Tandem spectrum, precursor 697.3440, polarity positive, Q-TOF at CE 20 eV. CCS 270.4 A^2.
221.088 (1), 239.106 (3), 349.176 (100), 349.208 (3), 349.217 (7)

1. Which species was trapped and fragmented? [2M+H]+
2. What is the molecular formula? C18H24N2O5
3. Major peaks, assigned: 349.176 C18H25N2O5+
4. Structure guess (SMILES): C1CCCC(C(=O)Nc2cc(NC(=O)C(C)C(=O)O)ccc2OC)C1
